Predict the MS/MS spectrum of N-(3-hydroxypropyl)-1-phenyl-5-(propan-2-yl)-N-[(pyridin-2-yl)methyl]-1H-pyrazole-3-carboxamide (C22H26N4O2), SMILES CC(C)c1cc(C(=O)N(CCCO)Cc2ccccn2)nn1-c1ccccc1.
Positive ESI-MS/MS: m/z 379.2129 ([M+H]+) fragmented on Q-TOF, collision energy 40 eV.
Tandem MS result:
minor (up to 5%)	361.202 [C22H25N4O+]
moderate (5 to 30%)	121.076 [C7H9N2+] 149.108 [C9H13N2+]
major (over 30%)	213.103 [C13H13N2O+]
Ion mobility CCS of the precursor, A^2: 194.3
